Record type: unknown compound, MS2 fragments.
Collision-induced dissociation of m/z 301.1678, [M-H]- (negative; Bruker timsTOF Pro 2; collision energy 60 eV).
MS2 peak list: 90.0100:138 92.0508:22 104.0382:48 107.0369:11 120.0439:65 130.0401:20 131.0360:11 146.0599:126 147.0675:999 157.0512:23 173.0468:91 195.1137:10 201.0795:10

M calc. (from [M-H]-): 301.1678 + 1.0073 = 302.1751 Da
Within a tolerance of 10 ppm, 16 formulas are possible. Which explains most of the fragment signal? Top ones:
C9H22N10S +0.4 ppm, 91%
C16H22N4O2 +2.6 ppm, 100%
C14H27N2O3P -2.8 ppm, 91%
C9H19FN10O +7.8 ppm, 91%
Note: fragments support C16H22N4O2 best. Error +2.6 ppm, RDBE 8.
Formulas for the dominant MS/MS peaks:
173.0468 C8H5N4O-, loss of C8H16O
147.0675 C7H7N4-, loss of C9H14O2
120.0439 C7H6NO-, loss of C9H15N3O
104.0382 C6H4N2-, loss of C10H17N2O2
90.0100 C4N3-, loss of C12H21NO2
Annotated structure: N-(4-cyano-3-cyclopropyl-1H-pyrazol-5-yl)-2-(cyclopentyloxy)butanamide (C16H22N4O2), [nH]1nc(C2CC2)c(C#N)c1NC(=O)C(CC)OC1CCCC1
